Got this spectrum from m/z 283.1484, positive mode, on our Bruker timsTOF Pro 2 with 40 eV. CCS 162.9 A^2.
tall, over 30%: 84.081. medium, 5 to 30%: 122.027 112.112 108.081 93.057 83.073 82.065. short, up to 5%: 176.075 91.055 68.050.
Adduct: [M+H]+
Formula: C14H22N2O2S
Smiles: CCS(=O)(=O)N1CCC(Nc2ccc(C)cc2)CC1
